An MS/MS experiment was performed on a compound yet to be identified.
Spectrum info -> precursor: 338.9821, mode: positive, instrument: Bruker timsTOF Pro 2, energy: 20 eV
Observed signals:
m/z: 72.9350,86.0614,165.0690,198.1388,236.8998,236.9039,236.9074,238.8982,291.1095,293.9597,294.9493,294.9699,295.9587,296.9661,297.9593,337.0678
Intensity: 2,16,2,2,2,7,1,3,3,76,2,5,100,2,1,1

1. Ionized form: [M+H]+
2. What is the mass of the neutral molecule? 337.9736
3. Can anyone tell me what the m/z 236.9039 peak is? C6H3BrFO2S+
4. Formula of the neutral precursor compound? C10H12BrFN2O3S
5. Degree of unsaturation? 5
6. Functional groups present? amide; sulfonamide; benzene ring; aryl fluoride; aryl bromide
7. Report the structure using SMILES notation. CC(C)(NS(=O)(=O)c1ccc(F)cc1Br)C(N)=O
